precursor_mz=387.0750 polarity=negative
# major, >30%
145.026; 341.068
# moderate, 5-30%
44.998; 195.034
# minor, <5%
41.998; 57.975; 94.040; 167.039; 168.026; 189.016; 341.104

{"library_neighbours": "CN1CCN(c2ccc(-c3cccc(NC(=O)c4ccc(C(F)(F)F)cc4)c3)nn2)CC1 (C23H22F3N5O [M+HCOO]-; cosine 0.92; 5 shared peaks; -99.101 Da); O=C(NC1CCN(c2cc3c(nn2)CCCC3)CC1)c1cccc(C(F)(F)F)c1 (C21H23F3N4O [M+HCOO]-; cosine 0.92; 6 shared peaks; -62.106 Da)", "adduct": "[M+HCOO]-", "formula": "C14H13F3N4OS", "fragments": "341.068 C14H12F3N4OS-; 41.998 CNO-", "diagnostic_ions": "41.998 = cyanate", "smiles": "Cc1nnc(N2CC(NC(=O)c3ccccc3C(F)(F)F)C2)s1", "instrument": "Orbitrap ID-X", "collision_energy": "merged NCE 15/20/60"}
